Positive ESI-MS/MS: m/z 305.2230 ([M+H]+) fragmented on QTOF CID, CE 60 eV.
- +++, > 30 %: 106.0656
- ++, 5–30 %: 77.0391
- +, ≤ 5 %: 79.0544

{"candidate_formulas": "C11H28N8S (-0.1 ppm), C18H28N2O2 (+2.1 ppm), C16H33O3P (-3.3 ppm), C13H29ClN6 (+4.9 ppm), C15H32N2O2S (-9.0 ppm); 9 CHNOPSFCl formulas within 10 ppm", "formula": "C18H28N2O2", "fragments": "106.0656 C7H8N+, 79.0544 C6H7+, 77.0391 C6H5+", "groups": "amide; secondary amine; benzene ring", "smiles": "CCNC(=O)c1ccc(CNC2CC(C)(C)OC2(C)C)cc1"}
